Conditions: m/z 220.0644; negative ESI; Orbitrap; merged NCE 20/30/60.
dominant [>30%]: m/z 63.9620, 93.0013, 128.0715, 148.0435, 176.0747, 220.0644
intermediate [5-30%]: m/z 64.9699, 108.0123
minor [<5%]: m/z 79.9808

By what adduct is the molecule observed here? [M-H]-. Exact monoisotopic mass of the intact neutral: 221.0722. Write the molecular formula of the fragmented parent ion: C8H14NO4S-. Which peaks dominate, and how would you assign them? 176.0747 C7H14NO2S-, 148.0435 C5H10NO2S-, 128.0715 C6H10NO2-, 108.0123 C2H6NO2S-, 93.0013 C2H5O2S-, 79.9808 H2NO2S-, 64.9699 HO2S-, 63.9620 O2S-. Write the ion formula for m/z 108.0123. C2H6NO2S-. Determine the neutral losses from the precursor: CO2 (carbon dioxide) to 176.0747. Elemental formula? C8H15NO4S. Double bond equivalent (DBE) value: 2. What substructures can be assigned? carboxylic acid; sulfonamide; piperidine. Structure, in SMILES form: C1CN(S(=O)(=O)CC)CCC1C(=O)O.
